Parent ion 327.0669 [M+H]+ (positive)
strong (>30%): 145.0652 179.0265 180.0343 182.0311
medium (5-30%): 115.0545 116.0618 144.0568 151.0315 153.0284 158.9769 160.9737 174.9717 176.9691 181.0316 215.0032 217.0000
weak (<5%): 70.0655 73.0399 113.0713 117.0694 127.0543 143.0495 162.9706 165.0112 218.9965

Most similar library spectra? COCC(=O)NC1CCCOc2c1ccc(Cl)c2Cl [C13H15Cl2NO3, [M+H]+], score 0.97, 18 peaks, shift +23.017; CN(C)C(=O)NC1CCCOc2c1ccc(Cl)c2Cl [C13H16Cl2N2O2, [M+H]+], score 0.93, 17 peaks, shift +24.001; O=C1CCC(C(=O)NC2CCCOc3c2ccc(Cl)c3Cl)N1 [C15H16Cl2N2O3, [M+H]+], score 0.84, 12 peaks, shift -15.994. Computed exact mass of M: 326.0589. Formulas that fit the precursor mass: C15H16Cl2N2O2 (+2.3 ppm), C10H10N6O7 (-4.5 ppm), C11H11F5N4S (-8.7 ppm); 104 CHNOPSFCl formulas within 10 ppm. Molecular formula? C15H16Cl2N2O2. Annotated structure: C#CCCNC(=O)NC1CCCOc2c1ccc(Cl)c2Cl. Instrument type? Bruker timsTOF Pro 2. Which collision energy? 40 eV. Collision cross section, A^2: 172.1.
